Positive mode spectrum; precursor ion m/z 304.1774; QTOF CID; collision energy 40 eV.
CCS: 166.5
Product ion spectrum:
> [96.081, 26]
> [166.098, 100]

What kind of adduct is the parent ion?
[M+H]+
MolecularFormula:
C15H21N5O2
Assigned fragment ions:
166.098 C8H12N3O+; 96.081 C6H10N+
What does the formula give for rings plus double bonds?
8
Tentative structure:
N#CCCN(C(=O)Cn1nc2n(c1=O)CCCCC2)C1CC1
